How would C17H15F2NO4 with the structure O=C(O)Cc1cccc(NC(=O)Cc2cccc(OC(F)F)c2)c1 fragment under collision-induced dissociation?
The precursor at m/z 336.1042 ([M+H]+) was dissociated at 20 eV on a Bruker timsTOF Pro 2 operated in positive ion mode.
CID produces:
[290.099,100]
[268.097,13]
[242.099,7]
[222.091,4]
[336.106,4]
[240.103,4]
